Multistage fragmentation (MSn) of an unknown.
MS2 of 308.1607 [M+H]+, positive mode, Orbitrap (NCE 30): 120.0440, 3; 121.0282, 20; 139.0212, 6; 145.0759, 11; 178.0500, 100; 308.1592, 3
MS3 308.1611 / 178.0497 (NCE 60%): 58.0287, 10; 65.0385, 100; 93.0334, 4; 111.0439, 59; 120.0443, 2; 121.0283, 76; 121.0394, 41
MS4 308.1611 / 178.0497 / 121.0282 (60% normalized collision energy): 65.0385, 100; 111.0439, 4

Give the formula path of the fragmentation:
C15H22N3O4+, minus C6H14N2O gives C9H8NO3+, minus C2H3NO gives C7H5O2+
What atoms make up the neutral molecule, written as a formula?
C15H21N3O4
What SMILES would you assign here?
CN(C)C1CN(C(=O)c2ccc(OCC(N)=O)cc2)CC1O
